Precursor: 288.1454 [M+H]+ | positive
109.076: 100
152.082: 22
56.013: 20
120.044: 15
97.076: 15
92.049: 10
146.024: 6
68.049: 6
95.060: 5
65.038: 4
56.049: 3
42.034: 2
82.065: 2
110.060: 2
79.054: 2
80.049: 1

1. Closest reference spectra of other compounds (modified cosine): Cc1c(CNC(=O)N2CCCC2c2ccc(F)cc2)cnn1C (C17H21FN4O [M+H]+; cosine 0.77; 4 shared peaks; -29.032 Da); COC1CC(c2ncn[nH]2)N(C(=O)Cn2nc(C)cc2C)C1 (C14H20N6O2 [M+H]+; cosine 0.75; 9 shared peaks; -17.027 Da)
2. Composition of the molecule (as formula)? C14H17N5O2
3. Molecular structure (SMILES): Cc1cc(CNC(=O)Nc2ccc(C(N)=O)cc2)n(C)n1
4. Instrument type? Orbitrap ID-X
5. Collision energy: NCE 60%
